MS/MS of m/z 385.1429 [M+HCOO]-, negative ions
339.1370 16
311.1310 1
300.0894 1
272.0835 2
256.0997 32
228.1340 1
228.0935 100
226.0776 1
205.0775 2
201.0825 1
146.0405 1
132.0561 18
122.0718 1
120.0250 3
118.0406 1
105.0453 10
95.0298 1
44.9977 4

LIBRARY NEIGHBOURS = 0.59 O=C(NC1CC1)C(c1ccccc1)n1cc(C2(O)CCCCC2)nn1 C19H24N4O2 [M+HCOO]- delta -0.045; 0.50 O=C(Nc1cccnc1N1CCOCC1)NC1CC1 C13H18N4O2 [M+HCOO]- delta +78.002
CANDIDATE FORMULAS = C17H17FN6O (-0.3 ppm), C13H22F2N2O6 (+0.3 ppm), C14H23F3N2O2S (+4.3 ppm); 31 CHNOPSFCl formulas within 5 ppm
FORMULA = C17H17FN6O
FRAGMENTS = 339.1370 C17H16FN6O-, 256.0997 C13H11FN5-
NEUTRAL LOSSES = CH2O2 (formic acid from the adduct) to 339.1370
SMILES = Cn1cc(-c2cn(C(C(=O)NC3CC3)c3ccc(F)cc3)nn2)cn1
INSTRUMENT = Orbitrap ID-X
COLLISION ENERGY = NCE 20%
